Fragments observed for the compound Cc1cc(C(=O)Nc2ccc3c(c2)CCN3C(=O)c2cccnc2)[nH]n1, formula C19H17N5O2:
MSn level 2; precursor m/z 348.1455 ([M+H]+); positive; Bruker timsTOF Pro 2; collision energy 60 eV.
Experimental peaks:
strong (>30%): 109.040
medium (5-30%): 134.084 133.076 108.045 106.029 78.034
weak (<5%): 223.087 116.050 80.049
Ion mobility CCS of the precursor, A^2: 179.8
